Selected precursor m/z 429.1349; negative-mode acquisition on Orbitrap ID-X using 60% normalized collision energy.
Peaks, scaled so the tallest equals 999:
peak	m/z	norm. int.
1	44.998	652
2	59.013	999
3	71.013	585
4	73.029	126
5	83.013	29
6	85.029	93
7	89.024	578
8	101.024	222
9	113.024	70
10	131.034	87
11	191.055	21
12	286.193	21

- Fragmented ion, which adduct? [M+HCOO]-
- What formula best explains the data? C13H24N2O11
- Title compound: Macrozamin
- Annotated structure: C[N+]([O-])=NCOC1OC(COC2OCC(O)C(O)C2O)C(O)C(O)C1O
- Most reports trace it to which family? Zamiaceae
